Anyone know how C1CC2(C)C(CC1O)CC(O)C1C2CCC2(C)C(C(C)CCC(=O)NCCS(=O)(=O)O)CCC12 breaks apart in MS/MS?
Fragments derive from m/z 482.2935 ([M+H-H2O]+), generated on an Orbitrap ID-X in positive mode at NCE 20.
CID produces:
# s above 30% of base peak
126.0222 175.1487 201.1646 208.0650 215.1802 339.2698 464.2842
